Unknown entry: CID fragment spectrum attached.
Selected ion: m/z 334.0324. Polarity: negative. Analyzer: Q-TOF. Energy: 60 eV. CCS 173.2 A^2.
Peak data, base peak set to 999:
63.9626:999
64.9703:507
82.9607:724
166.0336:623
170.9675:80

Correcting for [M-H]-, the parent compound comes out at 334.0324 + 1.0073 = 335.0397 Da.
Candidate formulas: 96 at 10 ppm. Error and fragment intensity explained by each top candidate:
C13H15ClFNO4S +0.7 ppm, 100%
C11H11F2N3O5S +2.8 ppm, 100%
C9H13F4N3O2S2 +3.4 ppm, 100%
Coverage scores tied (C13H15ClFNO4S, C11H11F2N3O5S); formula set to C13H15ClFNO4S (+0.7 ppm, RDBE 6).
Sub-formulas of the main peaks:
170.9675 C7H4ClOS-, loss of C6H10FNO3
64.9703 HO2S-, loss of C13H13ClFNO2
63.9626 O2S-, loss of C13H14ClFNO2
Formula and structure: C13H15ClFNO4S; c1(Cl)cc(S(=O)(=O)N2CCCC(F)C2)cc(C(=O)O)c1C
